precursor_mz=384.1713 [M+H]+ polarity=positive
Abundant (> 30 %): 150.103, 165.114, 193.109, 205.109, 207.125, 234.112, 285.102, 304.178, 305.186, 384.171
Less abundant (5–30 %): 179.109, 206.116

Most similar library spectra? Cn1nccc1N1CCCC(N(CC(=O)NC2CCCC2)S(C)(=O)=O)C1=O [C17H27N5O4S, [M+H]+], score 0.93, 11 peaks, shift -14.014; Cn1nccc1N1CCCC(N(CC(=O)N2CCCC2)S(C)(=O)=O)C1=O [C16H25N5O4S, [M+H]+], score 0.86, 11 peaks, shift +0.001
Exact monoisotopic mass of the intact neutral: 383.1627
Candidate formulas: C17H31Cl2NO4 (+2.6 ppm), C16H25N5O4S (+3.4 ppm), C13H29N5O4S2 (-5.4 ppm); 82 CHNOPSFCl formulas within 10 ppm
Formula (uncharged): C16H25N5O4S
Fragmentation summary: 305.186 C15H23N5O2+, 304.178 C15H22N5O2+, 285.102 C11H17N4O3S+, 207.125 C10H15N4O+, 205.109 C10H13N4O+, 193.109 C9H13N4O+, 165.114 C8H13N4+, 150.103 C8H12N3+
Give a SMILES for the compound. C1CC1CNC(=O)CN(C1CCCN(c2ccnn2C)C1=O)S(C)(=O)=O
Instrument: Bruker timsTOF Pro 2
Energy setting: 20/40/60 eV combined
CCS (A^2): 188.9
